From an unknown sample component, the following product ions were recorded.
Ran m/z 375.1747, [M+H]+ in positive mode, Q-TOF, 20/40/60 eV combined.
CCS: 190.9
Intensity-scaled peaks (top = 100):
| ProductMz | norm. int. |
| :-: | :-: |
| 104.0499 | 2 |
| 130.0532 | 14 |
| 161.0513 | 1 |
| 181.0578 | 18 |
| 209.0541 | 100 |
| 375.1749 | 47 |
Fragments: 209.0541 C10H7F2N2O+; 181.0578 C9H7F2N2+
Formula: C18H20F2N6O
Groups: amide; benzene ring; piperidine; imidazole
Smiles: Cn1cnnc1C1CCCN(C(=O)c2ccc3c(c2)nc(C(F)F)n3C)C1
